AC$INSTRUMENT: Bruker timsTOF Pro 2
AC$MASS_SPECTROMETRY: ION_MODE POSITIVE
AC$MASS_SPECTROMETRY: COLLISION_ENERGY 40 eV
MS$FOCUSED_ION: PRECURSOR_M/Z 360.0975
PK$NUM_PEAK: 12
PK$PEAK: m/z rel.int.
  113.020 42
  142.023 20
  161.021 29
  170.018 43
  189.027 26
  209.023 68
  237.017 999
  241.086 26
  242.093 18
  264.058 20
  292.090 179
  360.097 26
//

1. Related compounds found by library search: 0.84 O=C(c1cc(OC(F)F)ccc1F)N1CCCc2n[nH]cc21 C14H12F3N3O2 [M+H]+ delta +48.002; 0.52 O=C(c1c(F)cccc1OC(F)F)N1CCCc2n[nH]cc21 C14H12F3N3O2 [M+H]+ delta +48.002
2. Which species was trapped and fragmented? [M+H]+
3. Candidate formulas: C11H15FN7O4P (-1.4 ppm), C15H13F4N3O3 (+2.6 ppm), C11H22ClN3O6S (-4.3 ppm), C8H18F4N3O6P (+9.2 ppm); 109 CHNOPSFCl formulas within 10 ppm
4. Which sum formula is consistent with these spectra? C15H13F4N3O3
5. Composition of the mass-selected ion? C15H14F4N3O3+
6. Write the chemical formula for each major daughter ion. 237.017 C9H5F4O3+, 209.023 C8H5F4O2+, 113.020 C6H3F2+
7. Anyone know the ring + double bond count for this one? 9
8. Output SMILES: O=C(c1cc(OC(F)F)cc(OC(F)F)c1)N1CCCc2n[nH]cc21
